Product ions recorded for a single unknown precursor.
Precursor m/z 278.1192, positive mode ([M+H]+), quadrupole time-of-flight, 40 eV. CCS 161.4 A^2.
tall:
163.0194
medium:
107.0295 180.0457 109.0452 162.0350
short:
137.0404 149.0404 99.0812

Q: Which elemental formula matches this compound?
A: C15H16FNO3
Q: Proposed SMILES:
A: COCC(NC(=O)c1cc2cc(F)ccc2o1)C1CC1
